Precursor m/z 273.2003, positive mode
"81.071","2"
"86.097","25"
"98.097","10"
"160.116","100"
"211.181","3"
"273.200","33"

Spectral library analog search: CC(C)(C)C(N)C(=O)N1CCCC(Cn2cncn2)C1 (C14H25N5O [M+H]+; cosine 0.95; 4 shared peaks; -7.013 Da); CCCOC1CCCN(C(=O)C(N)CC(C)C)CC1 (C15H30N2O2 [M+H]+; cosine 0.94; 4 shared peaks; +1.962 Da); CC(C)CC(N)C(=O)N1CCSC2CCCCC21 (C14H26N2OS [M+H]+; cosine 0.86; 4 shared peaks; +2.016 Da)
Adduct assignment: [M+H]+
Neutral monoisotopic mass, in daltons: 272.1922
Candidate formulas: C9H23F3N6 (-2.2 ppm), C14H28N2OS (+2.9 ppm), C16H26F2O (-7.9 ppm); 6 CHNOPSFCl formulas within 10 ppm
Molecular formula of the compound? C14H28N2OS
Fragment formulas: 160.116 C8H18NS+; 98.097 C6H12N+; 86.097 C5H12N+
Canonical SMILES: CCSC1CCCCN(C(=O)C(N)C(C)(C)C)C1
Instrument: Bruker timsTOF Pro 2
Energy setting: 20 eV
CCS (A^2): 164.9
